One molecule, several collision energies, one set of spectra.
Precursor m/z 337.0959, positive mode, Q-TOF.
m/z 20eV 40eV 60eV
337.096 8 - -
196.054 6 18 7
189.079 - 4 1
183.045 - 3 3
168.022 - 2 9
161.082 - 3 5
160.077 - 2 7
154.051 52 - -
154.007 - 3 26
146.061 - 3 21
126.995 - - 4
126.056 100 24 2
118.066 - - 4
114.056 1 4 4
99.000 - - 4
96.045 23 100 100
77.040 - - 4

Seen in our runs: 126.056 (C6H8NO2+) tops the low-energy scan, 96.045 (C5H6NO+) tops the high-energy scan.
Ion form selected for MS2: [M+H]+. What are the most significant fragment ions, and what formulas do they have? 196.054 C10H11ClNO+, 154.051 C7H8NO3+, 154.007 C7H5ClNO+, 146.061 C9H8NO+, 126.056 C6H8NO2+, 96.045 C5H6NO+. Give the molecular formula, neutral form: C16H17ClN2O4. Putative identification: 1-(6-chloro-2-methyl-3,4-dihydro-2H-1,4-benzoxazin-4-yl)-2-[(5-methyl-1,2-oxazol-3-yl)methoxy]ethan-1-one. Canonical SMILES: Cc1cc(COCC(=O)N2CC(C)Oc3ccc(Cl)cc32)no1.
